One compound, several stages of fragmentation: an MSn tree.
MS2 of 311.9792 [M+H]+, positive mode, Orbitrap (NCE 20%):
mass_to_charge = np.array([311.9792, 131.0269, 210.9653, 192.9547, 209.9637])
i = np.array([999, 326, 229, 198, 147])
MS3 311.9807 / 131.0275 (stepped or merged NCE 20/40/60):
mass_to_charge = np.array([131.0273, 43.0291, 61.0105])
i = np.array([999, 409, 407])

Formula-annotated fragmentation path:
C11H11BrN3OS+, minus C7H4BrN gives C4H7N2OS+
1. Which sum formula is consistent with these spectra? C11H10BrN3OS
2. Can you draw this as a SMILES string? CC1SC(NN=Cc2cccc(Br)c2)=NC1=O
